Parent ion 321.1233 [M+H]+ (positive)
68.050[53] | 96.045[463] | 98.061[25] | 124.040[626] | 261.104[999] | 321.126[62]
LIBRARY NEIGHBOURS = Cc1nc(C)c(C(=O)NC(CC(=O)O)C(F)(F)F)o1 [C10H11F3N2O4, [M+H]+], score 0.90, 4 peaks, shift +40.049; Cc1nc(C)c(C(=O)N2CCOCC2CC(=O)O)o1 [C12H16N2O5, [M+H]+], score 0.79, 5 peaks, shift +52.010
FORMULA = C16H17FN2O4
FRAGMENTS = 261.104 C14H14FN2O2+; 68.050 C4H6N+
SMILES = COC(=O)C(Cc1ccc(F)cc1)NC(=O)c1oc(C)nc1C
INSTRUMENT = Bruker timsTOF Pro 2
COLLISION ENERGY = 20/40/60 eV combined
CCS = 166.9
